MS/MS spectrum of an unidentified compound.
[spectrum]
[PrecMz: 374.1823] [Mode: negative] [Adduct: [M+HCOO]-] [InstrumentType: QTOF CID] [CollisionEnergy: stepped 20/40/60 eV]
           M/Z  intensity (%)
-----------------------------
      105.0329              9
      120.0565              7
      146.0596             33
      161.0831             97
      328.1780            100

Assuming [M+HCOO]-, subtracting the adduct gives 374.1823 - 44.9982 = 329.1841 Da for the neutral.
Considering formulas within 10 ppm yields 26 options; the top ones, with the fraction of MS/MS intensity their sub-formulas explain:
C12H24ClN9 -0.7 ppm, 100%
C17H23N5O2 -3.3 ppm, 100%
C15H22F3N5 +4.2 ppm, 100%
Candidates C17H23N5O2 and C12H24ClN9 share identical fragment coverage; final call C17H23N5O2 (-3.3 ppm, RDBE 9).
Assigned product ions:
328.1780 C17H22N5O2-, loss of formic acid from the adduct (CH2O2)
161.0831 C8H9N4-, loss of C10H15NO4
105.0329 C7H5O-, loss of C11H19N5O3
Compound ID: 1-{1,3-dimethyl-1H-pyrazolo[3,4-b]pyridin-5-yl}-3-{7,7-dimethyl-2-oxabicyclo[3.2.0]heptan-6-yl}urea; molecular formula C17H23N5O2; SMILES Cc1nn(C)c2ncc(NC(=O)NC3C4CCOC4C3(C)C)cc12
